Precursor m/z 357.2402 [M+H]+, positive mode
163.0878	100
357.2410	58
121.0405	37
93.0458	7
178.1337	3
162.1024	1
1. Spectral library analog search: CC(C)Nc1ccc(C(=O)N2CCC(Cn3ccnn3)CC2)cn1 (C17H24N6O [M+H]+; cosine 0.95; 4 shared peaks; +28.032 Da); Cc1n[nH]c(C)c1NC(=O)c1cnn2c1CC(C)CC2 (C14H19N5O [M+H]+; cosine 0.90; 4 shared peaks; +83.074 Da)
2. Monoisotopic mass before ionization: 356.2325
3. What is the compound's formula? C19H28N6O
4. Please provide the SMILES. Cc1cc(N2CCCC(NC(=O)c3ccc(NC(C)C)nc3)C2)n(C)n1
5. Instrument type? Bruker timsTOF Pro 2
6. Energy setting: 20/40/60 eV combined
7. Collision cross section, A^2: 190.8
